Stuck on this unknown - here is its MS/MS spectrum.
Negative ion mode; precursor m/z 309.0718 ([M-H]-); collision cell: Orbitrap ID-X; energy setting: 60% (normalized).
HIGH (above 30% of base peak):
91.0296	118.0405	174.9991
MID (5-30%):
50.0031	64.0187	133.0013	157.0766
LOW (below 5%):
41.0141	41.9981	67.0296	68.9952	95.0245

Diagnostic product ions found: 41.9981 = cyanate. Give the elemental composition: C12H9F3N6O. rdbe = 10. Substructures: amide; pyridine; pyrazole; trifluoromethyl. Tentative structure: Cn1cc(NC(=O)c2ccc3nncn3c2)c(C(F)(F)F)n1.
